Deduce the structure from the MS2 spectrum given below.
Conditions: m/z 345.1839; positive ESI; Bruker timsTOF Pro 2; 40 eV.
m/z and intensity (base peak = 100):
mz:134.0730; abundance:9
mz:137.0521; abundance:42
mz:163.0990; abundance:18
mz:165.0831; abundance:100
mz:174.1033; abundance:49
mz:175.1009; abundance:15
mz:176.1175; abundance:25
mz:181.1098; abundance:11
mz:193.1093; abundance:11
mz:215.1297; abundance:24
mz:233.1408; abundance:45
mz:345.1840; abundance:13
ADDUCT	[M+H]+
FORMULA	C17H21FN6O
RDBE	10
SMILES	CNC(=O)c1nc(C)c(C)c(N2CCC(Nc3ncccc3F)C2)n1
